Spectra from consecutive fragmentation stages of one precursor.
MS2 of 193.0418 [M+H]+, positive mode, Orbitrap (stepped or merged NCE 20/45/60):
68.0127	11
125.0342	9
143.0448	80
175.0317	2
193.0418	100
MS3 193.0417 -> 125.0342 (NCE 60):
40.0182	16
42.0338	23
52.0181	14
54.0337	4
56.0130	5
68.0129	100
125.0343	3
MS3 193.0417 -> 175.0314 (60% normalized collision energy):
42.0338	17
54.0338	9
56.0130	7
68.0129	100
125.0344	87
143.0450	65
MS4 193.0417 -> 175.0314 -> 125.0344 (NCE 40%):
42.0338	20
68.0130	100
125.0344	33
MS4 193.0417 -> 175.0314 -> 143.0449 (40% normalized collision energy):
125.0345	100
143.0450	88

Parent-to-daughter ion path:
C6H7F2N2O3+ -(CH2F2O)-> C5H5N2O2+
C6H7F2N2O3+ -(H2O)-> C6H5F2N2O2+ -(CF2)-> C5H5N2O2+
1. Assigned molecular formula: C6H6F2N2O3
2. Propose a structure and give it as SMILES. Cn1nc(C(=O)O)cc1OC(F)F
